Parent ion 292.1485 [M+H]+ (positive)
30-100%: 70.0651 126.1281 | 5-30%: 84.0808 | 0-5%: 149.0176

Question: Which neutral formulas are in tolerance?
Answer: C9H20F3N3O4 (+2.2 ppm), C15H21N3OS (+2.4 ppm), C11H21N3O6 (-6.2 ppm), C9H21ClF3N5 (-8.7 ppm), C7H20ClF2N7O (+9.0 ppm); 21 CHNOPSFCl formulas within 10 ppm
Question: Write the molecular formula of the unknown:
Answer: C15H21N3OS
Question: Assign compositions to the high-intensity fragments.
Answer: 126.1281 C8H16N+, 84.0808 C5H10N+, 70.0651 C4H8N+
Question: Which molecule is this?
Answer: N-(3-cyanothiophen-2-yl)-3-[cyclopropyl(2-methylpropyl)amino]propanamide
Question: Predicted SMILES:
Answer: CC(C)CN(CCC(=O)Nc1sccc1C#N)C1CC1
Question: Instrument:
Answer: Bruker timsTOF Pro 2
Question: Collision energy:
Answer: 40 eV
Question: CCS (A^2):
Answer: 167.7
